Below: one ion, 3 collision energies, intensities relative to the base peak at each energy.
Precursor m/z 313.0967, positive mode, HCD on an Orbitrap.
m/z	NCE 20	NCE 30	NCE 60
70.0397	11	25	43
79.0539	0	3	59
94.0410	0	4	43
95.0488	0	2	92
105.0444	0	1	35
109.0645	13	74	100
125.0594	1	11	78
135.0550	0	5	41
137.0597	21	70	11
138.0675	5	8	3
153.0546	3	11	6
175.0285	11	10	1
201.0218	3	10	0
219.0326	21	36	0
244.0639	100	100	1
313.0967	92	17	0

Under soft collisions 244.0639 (C10H14NO4S+) leads; under hard collisions 109.0645 (C7H9O+) leads.
Precursor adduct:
[M+H]+
Composition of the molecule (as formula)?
C12H16N4O4S
Structural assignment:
COc1ccc(S(=O)(=O)NCCn2cncn2)cc1OC
